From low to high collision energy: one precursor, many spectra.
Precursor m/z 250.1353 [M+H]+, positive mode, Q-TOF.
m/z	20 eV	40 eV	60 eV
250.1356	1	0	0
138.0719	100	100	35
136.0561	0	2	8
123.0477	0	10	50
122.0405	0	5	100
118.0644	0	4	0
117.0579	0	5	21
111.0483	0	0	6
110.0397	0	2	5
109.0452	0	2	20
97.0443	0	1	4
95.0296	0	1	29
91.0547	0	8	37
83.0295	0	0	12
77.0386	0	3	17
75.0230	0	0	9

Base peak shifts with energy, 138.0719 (C8H9FN+) first, then 122.0405 (C7H5FN+) at the top of the ramp.
{"formula": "C13H16FN3O", "smiles": "CC(C)c1nnc(CN(C)c2ccccc2F)o1"}
